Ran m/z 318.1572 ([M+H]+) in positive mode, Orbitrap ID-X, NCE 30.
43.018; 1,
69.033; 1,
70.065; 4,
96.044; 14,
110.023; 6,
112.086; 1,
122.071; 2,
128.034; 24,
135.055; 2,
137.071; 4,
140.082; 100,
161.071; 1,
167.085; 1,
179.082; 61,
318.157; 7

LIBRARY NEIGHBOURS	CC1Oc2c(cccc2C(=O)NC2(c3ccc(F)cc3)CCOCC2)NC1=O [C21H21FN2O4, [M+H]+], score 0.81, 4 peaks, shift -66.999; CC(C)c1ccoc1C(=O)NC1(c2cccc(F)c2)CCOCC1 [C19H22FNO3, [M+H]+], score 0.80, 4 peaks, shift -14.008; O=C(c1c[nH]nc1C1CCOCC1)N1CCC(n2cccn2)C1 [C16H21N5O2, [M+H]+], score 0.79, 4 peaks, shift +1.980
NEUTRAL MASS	317.1488
CANDIDATE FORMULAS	C10H22F3N5OS (+0.7 ppm), C12H26ClF2N3S (-1.5 ppm), C15H19N5O3 (+3.6 ppm), C9H21F2N5O5 (-3.6 ppm); 13 CHNOPSFCl formulas within 5 ppm
FORMULA	C15H19N5O3
SMILES	Cc1cc(C(=O)N2CCC(Oc3cncc(N(C)C)n3)C2)no1
